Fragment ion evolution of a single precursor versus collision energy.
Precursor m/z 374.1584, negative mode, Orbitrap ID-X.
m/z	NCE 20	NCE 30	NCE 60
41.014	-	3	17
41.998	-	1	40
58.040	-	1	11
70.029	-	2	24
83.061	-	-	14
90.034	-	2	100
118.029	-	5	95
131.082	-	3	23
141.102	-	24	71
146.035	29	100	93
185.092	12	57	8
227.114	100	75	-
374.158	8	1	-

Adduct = [M-H]-
Fragments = 227.114 C9H15N4O3-; 41.998 CNO-; 41.014 CHN2-
Formula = C16H21N7O4
Smiles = NC(N)=NCCCC(NC(=O)CCn1nnc2ccccc2c1=O)C(=O)O
